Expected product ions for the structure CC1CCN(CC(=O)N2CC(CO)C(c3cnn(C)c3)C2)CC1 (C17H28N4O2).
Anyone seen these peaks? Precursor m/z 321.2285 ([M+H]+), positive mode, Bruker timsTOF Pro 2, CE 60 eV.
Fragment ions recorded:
dominant (>30%)	70.065 [C4H8N+] 112.112 [C7H14N+]
intermediate (5-30%)	69.070 [C5H9+]
CCS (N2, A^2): 186.0
